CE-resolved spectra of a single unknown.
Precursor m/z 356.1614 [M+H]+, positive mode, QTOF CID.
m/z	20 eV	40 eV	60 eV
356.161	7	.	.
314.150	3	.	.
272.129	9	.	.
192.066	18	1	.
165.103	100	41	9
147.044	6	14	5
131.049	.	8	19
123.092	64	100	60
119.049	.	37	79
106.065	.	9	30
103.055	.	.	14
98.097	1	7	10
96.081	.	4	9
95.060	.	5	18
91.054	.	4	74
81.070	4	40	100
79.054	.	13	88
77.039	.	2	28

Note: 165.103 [C9H13N2O+] is the top peak at low CE, replaced by 81.070 [C6H9+] once the energy is high.
Question: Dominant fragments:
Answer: 192.066 C10H10NO3+; 165.103 C9H13N2O+; 147.044 C9H7O2+; 131.049 C9H7O+; 123.092 C7H11N2+; 119.049 C8H7O+; 106.065 C7H8N+; 103.055 C8H7+
Question: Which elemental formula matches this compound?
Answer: C19H21N3O4
Question: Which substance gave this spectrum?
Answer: N-[1-(5-methyl-1,2,4-oxadiazol-3-yl)cyclohexyl]-1-oxo-3,4-dihydro-1H-2-benzopyran-3-carboxamide
Question: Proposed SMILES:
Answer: Cc1nc(C2(NC(=O)C3Cc4ccccc4C(=O)O3)CCCCC2)no1
